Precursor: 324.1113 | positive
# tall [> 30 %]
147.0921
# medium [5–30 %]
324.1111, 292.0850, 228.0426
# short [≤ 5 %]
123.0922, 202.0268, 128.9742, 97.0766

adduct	[M+H]+
neutral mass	323.1037
formula	C15H18ClN3O3
rdbe	8
smiles	COC1CC(c2nc(C)c(C)[nH]2)N(C(=O)c2ccc(Cl)o2)C1
instrument	Bruker timsTOF Pro 2
collision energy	20 eV
ccs	177.0
